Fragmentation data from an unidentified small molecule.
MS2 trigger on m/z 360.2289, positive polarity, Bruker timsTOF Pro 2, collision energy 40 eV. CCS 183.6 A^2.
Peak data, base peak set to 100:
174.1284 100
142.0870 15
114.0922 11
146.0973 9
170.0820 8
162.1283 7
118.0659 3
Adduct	[M+H]+
Formula	C20H29N3O3
Name	2-(3-hydroxy-2-oxoazepan-1-yl)-N-{[2-(piperidin-1-yl)phenyl]methyl}acetamide
Smiles	O=C(CN1CCCCC(O)C1=O)NCc1ccccc1N1CCCCC1
